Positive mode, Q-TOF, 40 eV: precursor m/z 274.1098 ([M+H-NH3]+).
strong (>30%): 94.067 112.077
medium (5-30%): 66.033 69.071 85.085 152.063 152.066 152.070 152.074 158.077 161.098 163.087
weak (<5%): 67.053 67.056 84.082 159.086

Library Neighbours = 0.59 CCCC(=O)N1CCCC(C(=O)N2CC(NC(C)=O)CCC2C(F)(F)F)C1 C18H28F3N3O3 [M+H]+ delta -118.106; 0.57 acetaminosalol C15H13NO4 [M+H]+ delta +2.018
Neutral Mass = 290.1300
Formula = C12H22N2O4S
Precursor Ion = C12H20NO4S+
Groups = amide, sulfone, piperidine
Smiles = O=C(N)C1CCCN(C(=O)CS(=O)(=O)CC(C)C)C1
